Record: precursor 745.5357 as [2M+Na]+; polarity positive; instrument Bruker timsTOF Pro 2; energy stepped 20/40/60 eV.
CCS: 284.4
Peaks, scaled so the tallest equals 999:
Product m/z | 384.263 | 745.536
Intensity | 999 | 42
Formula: C21H35N3O2
